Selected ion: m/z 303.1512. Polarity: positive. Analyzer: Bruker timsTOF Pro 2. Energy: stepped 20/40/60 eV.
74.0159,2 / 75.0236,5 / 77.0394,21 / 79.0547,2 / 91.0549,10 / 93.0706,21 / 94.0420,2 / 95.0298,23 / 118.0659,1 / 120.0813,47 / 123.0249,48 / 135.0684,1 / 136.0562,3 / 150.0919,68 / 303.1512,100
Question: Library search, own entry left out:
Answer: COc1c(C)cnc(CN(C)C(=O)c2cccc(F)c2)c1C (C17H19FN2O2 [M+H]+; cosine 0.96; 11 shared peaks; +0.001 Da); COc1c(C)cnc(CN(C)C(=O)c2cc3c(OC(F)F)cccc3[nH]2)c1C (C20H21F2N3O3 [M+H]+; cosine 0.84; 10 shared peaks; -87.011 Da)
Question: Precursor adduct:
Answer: [M+H]+
Question: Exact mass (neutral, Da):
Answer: 302.1431
Question: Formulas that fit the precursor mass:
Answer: C19H23ClO (+0.6 ppm), C15H24FO3P (-2.6 ppm), C17H19FN2O2 (+2.9 ppm), C14H23FN2O2S (-8.3 ppm); 32 CHNOPSFCl formulas within 10 ppm
Question: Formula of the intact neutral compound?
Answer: C17H19FN2O2
Question: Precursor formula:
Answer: C17H20FN2O2+
Question: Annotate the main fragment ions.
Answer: 150.0919 C9H12NO+; 123.0249 C7H4FO+; 120.0813 C8H10N+; 95.0298 C6H4F+
Question: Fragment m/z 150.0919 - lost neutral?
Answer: C8H8FNO
Question: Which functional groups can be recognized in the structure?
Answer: amide; methoxy; benzene ring; pyridine; aryl fluoride
Question: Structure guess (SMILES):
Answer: COc1c(C)cnc(CN(C)C(=O)c2ccccc2F)c1C
